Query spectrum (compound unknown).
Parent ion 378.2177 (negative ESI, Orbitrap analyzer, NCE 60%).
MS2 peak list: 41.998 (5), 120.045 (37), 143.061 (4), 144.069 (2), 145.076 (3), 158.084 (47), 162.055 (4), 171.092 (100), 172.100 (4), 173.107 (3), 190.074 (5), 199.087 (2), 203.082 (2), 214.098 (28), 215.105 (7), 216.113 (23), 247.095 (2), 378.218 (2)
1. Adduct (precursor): [M-H]-
2. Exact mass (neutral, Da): 379.2260
3. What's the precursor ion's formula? C23H28N3O2-
4. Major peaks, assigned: 216.113 C12H14N3O-; 215.105 C12H13N3O-; 214.098 C12H12N3O-; 172.100 C11H12N2-; 171.092 C11H11N2-; 158.084 C10H10N2-; 120.045 C7H6NO-; 41.998 CNO-
5. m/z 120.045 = C7H6NO-
6. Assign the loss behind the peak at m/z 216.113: C11H14O
7. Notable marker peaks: 41.998 = cyanate
8. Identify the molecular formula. C23H29N3O2
9. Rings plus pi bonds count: 11
10. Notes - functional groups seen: amide; benzene ring; imidazole
11. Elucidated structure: CCCCOc1ccc(CNC(=O)CCc2ccc3nc(CC)[nH]c3c2)cc1
12. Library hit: N-[(4-BUTOXYPHENYL)METHYL]-3-(2-ETHYL-1H-1,3-BENZODIAZOL-5-YL)PROPANAMIDE
